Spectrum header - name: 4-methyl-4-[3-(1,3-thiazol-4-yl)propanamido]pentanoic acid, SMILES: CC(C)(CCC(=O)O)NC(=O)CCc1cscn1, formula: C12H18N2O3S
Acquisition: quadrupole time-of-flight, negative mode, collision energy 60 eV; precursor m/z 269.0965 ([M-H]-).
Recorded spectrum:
1) {"mz": 69.9880, "i": 8}
2) {"mz": 82.9967, "i": 11}
3) {"mz": 83.9910, "i": 6}
4) {"mz": 85.0116, "i": 48}
5) {"mz": 96.0455, "i": 24}
6) {"mz": 96.9997, "i": 100}
7) {"mz": 110.0064, "i": 9}
8) {"mz": 111.0141, "i": 5}
9) {"mz": 112.0215, "i": 14}
10) {"mz": 112.0751, "i": 7}
11) {"mz": 128.0175, "i": 6}
CCS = 161.0
